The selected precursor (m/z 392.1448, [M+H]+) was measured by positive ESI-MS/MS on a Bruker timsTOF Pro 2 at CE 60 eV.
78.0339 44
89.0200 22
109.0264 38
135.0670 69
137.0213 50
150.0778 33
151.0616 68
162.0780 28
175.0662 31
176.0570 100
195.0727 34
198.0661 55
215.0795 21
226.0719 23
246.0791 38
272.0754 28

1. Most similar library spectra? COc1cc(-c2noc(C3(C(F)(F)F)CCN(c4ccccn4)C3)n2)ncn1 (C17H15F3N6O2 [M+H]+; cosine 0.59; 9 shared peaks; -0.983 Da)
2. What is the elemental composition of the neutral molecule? C17H16F3N7O
3. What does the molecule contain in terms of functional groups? pyridine; pyrrolidine; pyrimidine; trifluoromethyl
4. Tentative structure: Cc1ncc(-c2noc(C3(C(F)(F)F)CCN(c4ccccn4)C3)n2)c(N)n1
